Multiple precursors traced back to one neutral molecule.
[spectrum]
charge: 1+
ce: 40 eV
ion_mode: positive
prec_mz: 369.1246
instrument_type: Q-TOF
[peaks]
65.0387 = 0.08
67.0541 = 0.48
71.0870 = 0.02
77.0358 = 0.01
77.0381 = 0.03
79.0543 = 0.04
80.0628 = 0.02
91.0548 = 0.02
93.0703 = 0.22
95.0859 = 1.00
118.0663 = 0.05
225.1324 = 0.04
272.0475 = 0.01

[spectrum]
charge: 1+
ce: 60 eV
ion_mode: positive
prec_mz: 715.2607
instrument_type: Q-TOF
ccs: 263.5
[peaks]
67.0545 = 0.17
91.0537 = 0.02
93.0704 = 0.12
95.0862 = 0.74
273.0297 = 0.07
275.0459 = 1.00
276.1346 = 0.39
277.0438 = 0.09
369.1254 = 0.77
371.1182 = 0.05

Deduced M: 346.1354 from 369.1246 as [M+Na]+; 346.1357 from 715.2607 as [2M+Na]+.
Formula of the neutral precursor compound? C18H22N2O3S. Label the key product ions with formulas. from the [2M+Na]+ precursor, 275.0459 C11H12N2NaO3S+, 95.0862 C7H11+, 93.0704 C7H9+, 67.0545 C5H7+. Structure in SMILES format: Cc1nc(S(=O)(=O)N(C)C(C2CC2)C2CC2)c(-c2ccccc2)o1.
